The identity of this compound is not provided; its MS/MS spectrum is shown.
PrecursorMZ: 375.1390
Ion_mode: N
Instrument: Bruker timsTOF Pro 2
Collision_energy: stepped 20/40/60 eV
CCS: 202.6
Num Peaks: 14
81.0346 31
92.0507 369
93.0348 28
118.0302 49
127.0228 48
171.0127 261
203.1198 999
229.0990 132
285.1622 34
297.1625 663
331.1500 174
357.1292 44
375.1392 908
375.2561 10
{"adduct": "[M-H]-", "fragments": "297.1625 C18H21N2O2-, 203.1198 C12H15N2O-, 92.0507 C6H6N-", "formula": "C19H24N2O4S", "rdbe": "9", "smiles": "O=C(CC1(C(=O)O)CCSC1)Nc1ccc(C(=O)NC2CCCC2)cc1"}
